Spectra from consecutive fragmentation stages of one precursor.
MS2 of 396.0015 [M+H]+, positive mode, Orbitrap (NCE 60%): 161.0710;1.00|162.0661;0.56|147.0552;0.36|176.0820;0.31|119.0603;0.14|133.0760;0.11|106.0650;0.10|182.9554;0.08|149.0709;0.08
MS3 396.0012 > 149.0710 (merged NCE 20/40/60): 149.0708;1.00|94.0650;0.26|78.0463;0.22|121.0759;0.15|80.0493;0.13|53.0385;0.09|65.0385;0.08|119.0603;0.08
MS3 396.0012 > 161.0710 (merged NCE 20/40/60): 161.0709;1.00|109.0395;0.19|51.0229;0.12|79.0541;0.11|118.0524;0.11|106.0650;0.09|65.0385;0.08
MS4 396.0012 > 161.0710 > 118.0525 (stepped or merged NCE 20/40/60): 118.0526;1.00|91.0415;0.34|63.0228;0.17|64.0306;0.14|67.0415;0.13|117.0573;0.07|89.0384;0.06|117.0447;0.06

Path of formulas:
C15H15BrN3O3S+ -(C7H6BrNO2S)-> C8H9N2O+
C15H15BrN3O3S+ -(C6H6BrNO2S)-> C9H9N2O+ -(C2H3O)-> C7H6N2+
1. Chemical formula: C15H14BrN3O3S
2. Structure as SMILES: Cn1nccc1-c1ccc(CNS(=O)(=O)c2ccccc2Br)o1
